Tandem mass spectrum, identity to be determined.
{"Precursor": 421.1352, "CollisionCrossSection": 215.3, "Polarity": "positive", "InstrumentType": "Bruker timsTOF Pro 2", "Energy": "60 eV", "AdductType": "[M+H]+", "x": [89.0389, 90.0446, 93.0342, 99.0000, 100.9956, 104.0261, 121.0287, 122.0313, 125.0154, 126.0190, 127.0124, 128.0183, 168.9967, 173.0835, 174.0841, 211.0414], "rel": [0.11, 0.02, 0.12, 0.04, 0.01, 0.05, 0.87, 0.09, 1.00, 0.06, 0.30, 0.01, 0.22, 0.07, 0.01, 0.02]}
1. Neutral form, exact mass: 420.1274
2. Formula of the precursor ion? C21H26ClN2O3S+
3. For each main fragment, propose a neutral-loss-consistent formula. 168.9967 C7H5O3S+, 125.0154 C7H6Cl+, 89.0389 C7H5+
4. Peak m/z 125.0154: C7H6Cl+
5. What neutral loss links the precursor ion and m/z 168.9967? C14H21ClN2
6. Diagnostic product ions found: 125.0154 = chlorobenzyl
7. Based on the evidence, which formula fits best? C21H25ClN2O3S
8. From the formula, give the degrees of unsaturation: 10
9. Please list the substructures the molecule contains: amide, tertiary amine, benzene ring, piperazine, aryl chloride
10. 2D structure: CC(C)S(=O)(=O)c1ccc(C(=O)N2CCN(Cc3cccc(Cl)c3)CC2)cc1
